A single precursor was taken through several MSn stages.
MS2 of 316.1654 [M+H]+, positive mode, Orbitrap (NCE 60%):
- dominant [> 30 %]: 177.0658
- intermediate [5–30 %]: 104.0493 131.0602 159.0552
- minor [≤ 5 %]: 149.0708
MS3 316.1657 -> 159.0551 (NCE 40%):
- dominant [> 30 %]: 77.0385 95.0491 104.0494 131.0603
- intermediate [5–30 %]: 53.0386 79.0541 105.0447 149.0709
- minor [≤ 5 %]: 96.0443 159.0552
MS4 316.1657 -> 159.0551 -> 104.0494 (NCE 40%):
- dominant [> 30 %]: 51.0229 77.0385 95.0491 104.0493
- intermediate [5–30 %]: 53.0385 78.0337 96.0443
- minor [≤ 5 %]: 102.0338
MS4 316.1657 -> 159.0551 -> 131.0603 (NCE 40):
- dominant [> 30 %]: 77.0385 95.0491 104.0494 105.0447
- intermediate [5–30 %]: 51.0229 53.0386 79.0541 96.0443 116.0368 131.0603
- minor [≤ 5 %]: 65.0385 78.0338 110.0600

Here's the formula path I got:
C17H22N3O3+ -(C8H15NO2)-> C9H7N2O+ -(C2HNO)-> C7H6N+
C17H22N3O3+ -(C8H15NO2)-> C9H7N2O+ -(CO)-> C8H7N2+
{"formula": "C17H21N3O3", "smiles": "CCOC(=O)C1CCN(C(=O)c2cn3cc(C)ccc3n2)CC1"}
